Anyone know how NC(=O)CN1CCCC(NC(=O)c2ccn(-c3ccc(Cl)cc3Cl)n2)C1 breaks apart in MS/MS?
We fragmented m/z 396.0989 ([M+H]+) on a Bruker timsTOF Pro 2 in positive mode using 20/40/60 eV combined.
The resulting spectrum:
mz = 96.0811 141.1030 176.0145 238.9780 322.0517 351.0788 396.0994
Height = 0.48 0.27 0.04 0.17 0.06 0.31 1.00
CCS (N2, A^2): 200.1
